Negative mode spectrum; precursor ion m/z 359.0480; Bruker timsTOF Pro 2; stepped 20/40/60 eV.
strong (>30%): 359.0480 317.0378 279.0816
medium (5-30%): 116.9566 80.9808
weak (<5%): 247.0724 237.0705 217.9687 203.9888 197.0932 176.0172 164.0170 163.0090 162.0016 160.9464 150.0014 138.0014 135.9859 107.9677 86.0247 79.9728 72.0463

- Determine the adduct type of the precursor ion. [M-H]-
- Candidate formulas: C14H17ClN2O5S (+1.7 ppm), C9H18Cl2N6O3S (+4.1 ppm), C14H10FN6O3P (+4.6 ppm); 155 CHNOPSFCl formulas within 10 ppm
- what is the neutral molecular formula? C14H17ClN2O5S
- What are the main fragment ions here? 317.0378 C12H14ClN2O4S-; 279.0816 C13H15N2O3S-; 135.9859 C6H2NOS-; 116.9566 C4H2ClS-; 80.9808 C4HS-
- Characteristic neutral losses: C2H2O (ketene) to 317.0378
- Groups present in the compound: carboxylic acid, amide, morpholine, thiophene, aryl chloride
- Please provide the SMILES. CC(=O)N(CC(=O)O)CC1CN(C(=O)c2ccc(Cl)s2)CCO1
